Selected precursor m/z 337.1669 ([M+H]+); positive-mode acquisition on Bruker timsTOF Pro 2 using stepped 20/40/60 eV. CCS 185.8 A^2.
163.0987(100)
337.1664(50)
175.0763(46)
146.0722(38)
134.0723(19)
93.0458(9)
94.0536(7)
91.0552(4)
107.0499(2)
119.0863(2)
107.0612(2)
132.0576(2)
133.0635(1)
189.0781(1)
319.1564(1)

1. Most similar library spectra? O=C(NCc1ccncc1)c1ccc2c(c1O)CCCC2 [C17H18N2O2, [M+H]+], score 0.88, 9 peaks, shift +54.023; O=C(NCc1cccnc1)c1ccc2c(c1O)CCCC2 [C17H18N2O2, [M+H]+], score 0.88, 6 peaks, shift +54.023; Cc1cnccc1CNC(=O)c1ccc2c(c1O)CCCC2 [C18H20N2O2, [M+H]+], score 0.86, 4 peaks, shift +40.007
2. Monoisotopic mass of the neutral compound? 336.1586
3. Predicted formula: C19H20N4O2
4. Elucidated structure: O=C(NCCc1nnc2ccccn12)c1cc2c(cc1O)CCCC2
5. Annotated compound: 3-hydroxy-N-(2-{[1,2,4]triazolo[4,3-a]pyridin-3-yl}ethyl)-5,6,7,8-tetrahydronaphthalene-2-carboxamide
